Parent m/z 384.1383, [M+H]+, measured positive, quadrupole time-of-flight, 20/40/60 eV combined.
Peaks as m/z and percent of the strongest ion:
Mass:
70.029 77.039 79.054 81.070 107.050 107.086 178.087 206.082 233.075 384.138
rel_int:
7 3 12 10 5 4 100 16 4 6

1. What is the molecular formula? C20H21N3O3S
2. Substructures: amide, imide, nitrile, thiophene
3. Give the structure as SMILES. C(#N)c1c(NC(=O)C(C)N2C(=O)C3CC=CCC3C2=O)sc2c1CCCC2
